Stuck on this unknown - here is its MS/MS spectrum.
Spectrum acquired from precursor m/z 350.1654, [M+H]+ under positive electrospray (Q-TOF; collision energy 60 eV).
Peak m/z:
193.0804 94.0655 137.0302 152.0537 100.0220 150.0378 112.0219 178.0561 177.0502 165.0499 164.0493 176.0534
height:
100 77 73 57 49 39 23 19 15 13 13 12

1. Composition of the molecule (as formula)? C16H23N5O2S
2. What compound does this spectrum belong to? N-{1-[1-(3-ethyl-1,2,4-oxadiazol-5-yl)ethyl]-3-(4-methyl-1,3-thiazol-2-yl)pyrrolidin-3-yl}acetamide
3. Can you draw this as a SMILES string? CCc1noc(C(C)N2CCC(NC(C)=O)(c3nc(C)cs3)C2)n1
